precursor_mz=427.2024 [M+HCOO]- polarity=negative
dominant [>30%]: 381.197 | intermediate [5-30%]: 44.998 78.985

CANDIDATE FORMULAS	C18H30N4O3S (+0.9 ppm), C11H24F6N8 (+3.6 ppm), C15H28F2N4O5 (+3.7 ppm), C17H35ClN2O3S (-3.9 ppm); 29 CHNOPSFCl formulas within 5 ppm
FORMULA	C18H30N4O3S
FRAGMENTS	381.197 C18H29N4O3S-, 78.985 CH3O2S-
GROUPS	sulfone, urea, piperidine, pyrazole
SMILES	Cn1cc(NC(=O)N2CCCC(CS(C)(=O)=O)C2)c(C2CCCCC2)n1
INSTRUMENT	Orbitrap ID-X
COLLISION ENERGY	NCE 20%
